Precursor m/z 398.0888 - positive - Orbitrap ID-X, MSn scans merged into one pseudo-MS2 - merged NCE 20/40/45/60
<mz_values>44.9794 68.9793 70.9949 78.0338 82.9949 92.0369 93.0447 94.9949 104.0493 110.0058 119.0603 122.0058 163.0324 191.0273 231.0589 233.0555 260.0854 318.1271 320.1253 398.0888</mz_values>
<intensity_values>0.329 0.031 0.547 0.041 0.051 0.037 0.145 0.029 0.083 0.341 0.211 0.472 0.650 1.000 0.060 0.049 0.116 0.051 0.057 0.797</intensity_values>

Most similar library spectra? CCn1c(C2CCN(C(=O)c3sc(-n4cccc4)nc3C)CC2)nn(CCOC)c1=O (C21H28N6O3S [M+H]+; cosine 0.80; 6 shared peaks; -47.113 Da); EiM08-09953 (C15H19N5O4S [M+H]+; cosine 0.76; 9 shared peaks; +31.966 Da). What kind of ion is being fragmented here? [M+H]+. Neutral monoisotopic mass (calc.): 397.0820. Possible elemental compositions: C13H13ClFN9O3 (+0.3 ppm), C16H14F3N5O2S (-1.3 ppm), C15H12N9O3P (+3.7 ppm); 98 CHNOPSFCl formulas within 5 ppm. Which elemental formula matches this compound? C16H14F3N5O2S. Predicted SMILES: C1CC(c2noc(C(F)(F)F)n2)CN1C(=O)c1sc(-n2cccc2)nc1C.
